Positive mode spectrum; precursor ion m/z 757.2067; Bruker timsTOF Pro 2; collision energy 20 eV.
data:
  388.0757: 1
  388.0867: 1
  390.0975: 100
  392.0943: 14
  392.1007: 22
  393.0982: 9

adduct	[2M+Na]+
formula	C20H18ClN3O2
precursor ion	C40H36Cl2N6NaO4+
